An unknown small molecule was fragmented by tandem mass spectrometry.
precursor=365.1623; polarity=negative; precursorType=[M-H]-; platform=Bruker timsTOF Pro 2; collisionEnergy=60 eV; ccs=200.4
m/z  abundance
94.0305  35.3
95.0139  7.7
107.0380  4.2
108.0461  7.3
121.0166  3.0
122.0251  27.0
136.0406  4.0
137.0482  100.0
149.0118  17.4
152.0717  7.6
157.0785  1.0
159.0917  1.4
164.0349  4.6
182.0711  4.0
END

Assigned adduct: [M-H]-. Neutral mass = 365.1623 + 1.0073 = 366.1696 Da.
10 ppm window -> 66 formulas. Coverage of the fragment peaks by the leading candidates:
C13H22N10OS -0.8 ppm, 100%
C20H22N4O3 +1.1 ppm, 100%
C17H23FN4O4 -2.1 ppm, 100%
Tied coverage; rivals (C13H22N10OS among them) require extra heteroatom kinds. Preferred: C20H22N4O3, +1.1 ppm, RDBE 12.
How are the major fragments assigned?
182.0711 C11H8N3-, loss of C9H13NO3
164.0349 C8H6NO3-, loss of C12H15N3
152.0717 C8H10NO2-, loss of C12H11N3O
136.0406 C7H6NO2-, loss of C13H15N3O
108.0461 C6H6NO-, loss of C14H15N3O2
These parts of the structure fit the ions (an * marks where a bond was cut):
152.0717 *Nc1cc(OC)cc(OC)c1
This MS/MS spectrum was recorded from COc1cc(NC(=O)CNc2cc(-n3cccn3)ccc2C)cc(OC)c1, which has the formula C20H22N4O3.
